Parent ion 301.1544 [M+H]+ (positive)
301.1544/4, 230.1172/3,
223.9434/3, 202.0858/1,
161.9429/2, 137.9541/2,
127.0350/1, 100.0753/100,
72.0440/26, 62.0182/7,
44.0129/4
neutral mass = 300.1474
candidate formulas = C17H20N2O3 (-0.9 ppm), C9H24N4O5S (+1.3 ppm), C10H26ClN4O2P (-3.6 ppm), C14H21FN2O4 (-4.7 ppm); 17 CHNOPSFCl formulas within 5 ppm
formula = C17H20N2O3
fragments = 100.0753 C5H10NO+; 72.0440 C3H6NO+
smiles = C(C)N(CC)C(=O)Oc1cc(=O)n2c3c(cccc13)CCC2
instrument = Orbitrap ID-X
collision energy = NCE 30
